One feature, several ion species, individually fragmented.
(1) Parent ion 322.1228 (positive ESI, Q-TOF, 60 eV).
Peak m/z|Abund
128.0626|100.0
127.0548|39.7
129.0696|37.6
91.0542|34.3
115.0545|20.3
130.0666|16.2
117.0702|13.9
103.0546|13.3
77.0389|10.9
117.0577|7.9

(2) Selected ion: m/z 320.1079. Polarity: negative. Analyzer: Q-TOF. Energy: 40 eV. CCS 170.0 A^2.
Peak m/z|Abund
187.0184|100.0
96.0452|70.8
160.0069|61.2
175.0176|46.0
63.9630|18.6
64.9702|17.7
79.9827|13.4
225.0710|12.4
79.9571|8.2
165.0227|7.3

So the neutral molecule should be 321.1155 from 322.1228 as [M+H]+; 321.1152 from 320.1079 as [M-H]-.
What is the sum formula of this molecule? C15H19N3O3S. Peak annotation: from the [M-H]- precursor, 175.0176 C5H7N2O3S-, 160.0069 C5H6NO3S-, 96.0452 C5H6NO-, 64.9702 HO2S-, 63.9630 O2S-. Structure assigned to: rac-3,5-dimethyl-N-[(3R,4S)-4-phenylpyrrolidin-3-yl]-1,2-oxazole-4-sulfonamide. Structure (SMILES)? Cc1noc(C)c1S(=O)(=O)NC1CNCC1c1ccccc1.
